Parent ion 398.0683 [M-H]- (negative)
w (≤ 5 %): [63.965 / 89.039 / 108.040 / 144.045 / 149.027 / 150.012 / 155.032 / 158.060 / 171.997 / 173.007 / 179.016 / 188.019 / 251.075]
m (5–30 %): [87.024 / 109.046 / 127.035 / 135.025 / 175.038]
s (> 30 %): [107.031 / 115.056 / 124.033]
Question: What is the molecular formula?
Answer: C18H16F3NO4S
Question: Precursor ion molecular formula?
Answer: C18H15F3NO4S-
Question: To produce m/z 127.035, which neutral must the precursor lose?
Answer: C11H10FNO4S
Question: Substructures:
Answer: amide; sulfone; benzene ring; aryl fluoride
Question: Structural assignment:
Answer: O=C(Cc1ccc(OC(F)F)c(F)c1)NC1CS(=O)(=O)Cc2ccccc21
Question: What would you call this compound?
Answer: 2-[4-(difluoromethoxy)-3-fluorophenyl]-N-(2,2-dioxo-3,4-dihydro-1H-2lambda6-benzothiopyran-4-yl)acetamide
Question: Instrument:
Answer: Bruker timsTOF Pro 2
Question: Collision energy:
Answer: 60 eV
Question: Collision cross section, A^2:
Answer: 188.2
